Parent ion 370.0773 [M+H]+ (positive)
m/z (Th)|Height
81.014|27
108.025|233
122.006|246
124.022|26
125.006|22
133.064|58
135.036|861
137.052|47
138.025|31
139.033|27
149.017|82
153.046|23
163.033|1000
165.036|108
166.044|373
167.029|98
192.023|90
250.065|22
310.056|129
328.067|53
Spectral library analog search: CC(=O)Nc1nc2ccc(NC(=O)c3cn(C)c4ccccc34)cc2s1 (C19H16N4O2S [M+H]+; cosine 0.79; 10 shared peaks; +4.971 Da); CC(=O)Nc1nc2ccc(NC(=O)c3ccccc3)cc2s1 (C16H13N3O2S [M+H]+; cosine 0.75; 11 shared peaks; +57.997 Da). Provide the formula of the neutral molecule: C17H12FN5O2S. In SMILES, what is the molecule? c1nc2c(C(=O)Nc3ccc4nc(NC(C)=O)sc4c3)cc(F)cc2[nH]1. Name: N-(2-acetamido-1,3-benzothiazol-6-yl)-6-fluoro-1H-1,3-benzodiazole-4-carboxamide. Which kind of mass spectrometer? Bruker timsTOF Pro 2. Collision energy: 60 eV. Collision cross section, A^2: 190.9.
